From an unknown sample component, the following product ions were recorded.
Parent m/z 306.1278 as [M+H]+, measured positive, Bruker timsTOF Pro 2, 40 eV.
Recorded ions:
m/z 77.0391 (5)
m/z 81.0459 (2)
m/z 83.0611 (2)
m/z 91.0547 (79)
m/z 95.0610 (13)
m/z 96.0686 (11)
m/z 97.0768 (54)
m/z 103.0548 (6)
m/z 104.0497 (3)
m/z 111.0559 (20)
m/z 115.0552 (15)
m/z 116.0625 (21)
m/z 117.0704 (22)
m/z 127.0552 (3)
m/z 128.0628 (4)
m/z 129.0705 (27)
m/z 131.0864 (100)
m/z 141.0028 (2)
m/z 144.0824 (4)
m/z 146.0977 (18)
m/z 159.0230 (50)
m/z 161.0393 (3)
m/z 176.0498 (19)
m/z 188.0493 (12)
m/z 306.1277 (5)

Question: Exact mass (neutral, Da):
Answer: 305.1198
Question: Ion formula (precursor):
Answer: C15H20N3O2S+
Question: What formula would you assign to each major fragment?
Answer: 131.0864 C10H11+; 97.0768 C5H9N2+; 91.0547 C7H7+
Question: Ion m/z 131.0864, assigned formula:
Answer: C10H11+
Question: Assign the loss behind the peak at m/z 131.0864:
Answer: C5H9N3O2S
Question: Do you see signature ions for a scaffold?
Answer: 91.0547 = benzyl/tropylium, 77.0391 = phenyl
Question: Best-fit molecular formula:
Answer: C15H19N3O2S
Question: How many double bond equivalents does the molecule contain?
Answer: 8
Question: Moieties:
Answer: sulfonamide; benzene ring; pyrrolidine; pyrazole
Question: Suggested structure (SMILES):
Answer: Cc1cnn(C)c1S(=O)(=O)N1CCCC1c1ccccc1
